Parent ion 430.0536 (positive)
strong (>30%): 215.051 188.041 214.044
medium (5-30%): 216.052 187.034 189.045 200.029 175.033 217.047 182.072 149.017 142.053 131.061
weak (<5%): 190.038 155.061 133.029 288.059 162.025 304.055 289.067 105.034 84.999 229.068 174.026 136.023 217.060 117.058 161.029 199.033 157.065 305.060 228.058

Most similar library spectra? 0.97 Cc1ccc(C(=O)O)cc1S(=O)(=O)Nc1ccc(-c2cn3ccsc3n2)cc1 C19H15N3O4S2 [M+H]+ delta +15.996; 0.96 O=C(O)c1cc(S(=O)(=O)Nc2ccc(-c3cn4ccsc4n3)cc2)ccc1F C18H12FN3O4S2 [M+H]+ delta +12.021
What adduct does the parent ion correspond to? [M+H]+
State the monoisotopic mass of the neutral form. 429.0453
Formula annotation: C19H15N3O5S2
Major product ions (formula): 214.044 C11H8N3S+
Identify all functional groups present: carboxylic acid; methoxy; aniline nitrogen; sulfonamide; benzene ring; imidazole; thiazole
Structure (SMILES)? COc1ccc(C(=O)O)cc1S(=O)(=O)Nc1ccc(-c2cn3ccsc3n2)cc1
Chemical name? 3-[(4-{imidazo[2,1-b][1,3]thiazol-6-yl}phenyl)sulfamoyl]-4-methoxybenzoic acid
Which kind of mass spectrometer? Bruker timsTOF Pro 2
Energy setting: 60 eV
Collision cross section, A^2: 193.5
